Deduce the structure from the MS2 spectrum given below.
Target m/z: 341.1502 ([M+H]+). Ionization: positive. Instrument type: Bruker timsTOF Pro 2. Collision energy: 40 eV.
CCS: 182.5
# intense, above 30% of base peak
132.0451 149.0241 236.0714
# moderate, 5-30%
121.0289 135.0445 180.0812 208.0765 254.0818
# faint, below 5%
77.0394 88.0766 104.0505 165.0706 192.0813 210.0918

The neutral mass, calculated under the [M+H]+ assumption, is 341.1502 - 1.0073 = 340.1429 Da.
60 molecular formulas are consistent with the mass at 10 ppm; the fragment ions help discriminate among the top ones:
C12H20N8O2S -0.2 ppm, 97%
C19H20N2O4 +1.8 ppm, 100%
C12H17FN8O3 +6.3 ppm, 100%
Tie-break: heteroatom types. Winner C19H20N2O4 (+1.8 ppm, RDBE 11); runner-up C12H17FN8O3 needs more element kinds.
The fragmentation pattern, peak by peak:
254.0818 C15H12NO3+, loss of morpholine (C4H9NO)
236.0714 C15H10NO2+, loss of C4H11NO2
208.0765 C14H10NO+, loss of C5H11NO3
180.0812 C13H10N+, loss of C6H11NO4
149.0241 C8H5O3+, loss of C11H16N2O
132.0451 C8H6NO+, loss of C11H15NO3
121.0289 C7H5O2+, loss of C12H16N2O2
Note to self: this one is O=C(O)c1cccc(C(=O)Nc2ccccc2CN2CCOCC2)c1, C19H20N2O4.
